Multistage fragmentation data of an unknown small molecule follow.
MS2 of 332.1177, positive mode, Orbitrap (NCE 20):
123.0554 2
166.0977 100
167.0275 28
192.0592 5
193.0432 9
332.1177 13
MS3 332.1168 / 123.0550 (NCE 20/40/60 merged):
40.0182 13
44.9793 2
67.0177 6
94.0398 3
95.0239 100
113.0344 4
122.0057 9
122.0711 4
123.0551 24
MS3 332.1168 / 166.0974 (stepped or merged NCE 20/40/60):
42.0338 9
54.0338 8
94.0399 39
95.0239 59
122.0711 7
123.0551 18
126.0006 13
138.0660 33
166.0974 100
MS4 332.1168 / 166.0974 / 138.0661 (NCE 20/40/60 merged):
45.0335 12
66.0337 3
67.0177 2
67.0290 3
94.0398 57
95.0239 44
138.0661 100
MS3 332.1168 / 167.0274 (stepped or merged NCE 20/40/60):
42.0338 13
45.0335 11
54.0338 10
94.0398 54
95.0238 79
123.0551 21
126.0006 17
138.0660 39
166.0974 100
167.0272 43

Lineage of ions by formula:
C15H18N5O2S+, minus C9H11N3OS gives C6H7N2O+
C15H18N5O2S+, minus C7H6N2OS gives C8H12N3O+, minus C2H4 gives C6H8N3O+
C15H18N5O2S+, minus C8H11N3O gives C7H7N2OS+
Which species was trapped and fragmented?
[M+H]+
Molecular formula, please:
C15H17N5O2S
SMILES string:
CCn1nccc1C(=O)NCCn1c(C)nc2sccc2c1=O
